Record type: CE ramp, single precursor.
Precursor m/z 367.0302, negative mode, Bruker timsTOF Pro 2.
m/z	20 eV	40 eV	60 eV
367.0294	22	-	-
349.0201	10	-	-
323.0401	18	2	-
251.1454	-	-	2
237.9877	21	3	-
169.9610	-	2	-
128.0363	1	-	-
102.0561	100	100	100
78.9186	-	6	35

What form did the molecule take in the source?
[M-H]-
Assigned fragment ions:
323.0401 C14H16BrN2O2-; 237.9877 C10H9BrNO-; 102.0561 C4H8NO2-; 78.9186 Br-
Candidate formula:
C15H17BrN2O4
Translate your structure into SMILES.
CC(C(=O)O)N(C)C(=O)C1CCN(c2cccc(Br)c2)C1=O
